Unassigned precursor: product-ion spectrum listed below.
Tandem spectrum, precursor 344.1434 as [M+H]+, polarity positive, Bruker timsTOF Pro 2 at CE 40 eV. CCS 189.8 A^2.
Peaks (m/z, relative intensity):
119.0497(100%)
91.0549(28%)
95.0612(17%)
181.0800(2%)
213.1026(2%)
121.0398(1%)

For [M+H]+ the neutral molecule weighs 344.1434 - 1.0073 = 343.1361.
formula_candidates=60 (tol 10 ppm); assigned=C18H21N3O2S; error=+2.0 ppm; rdbe=10
Fragment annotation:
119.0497 C8H7O+, loss of C10H15N3OS
95.0612 C5H7N2+, loss of C13H15NO2S
91.0549 C7H7+, loss of C11H15N3O2S
Fragmentation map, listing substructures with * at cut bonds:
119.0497 *C(=O)c1cccc(C)c1
95.0612 *Nc1cccnc1
91.0549 *c1cccc(C)c1
The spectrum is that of 2-[(3-methylphenyl)formamido]-4-(methylsulfanyl)-N-(pyridin-3-yl)butanamide, C18H21N3O2S, SMILES CSCCC(NC(=O)c1cccc(C)c1)C(=O)Nc1cccnc1.
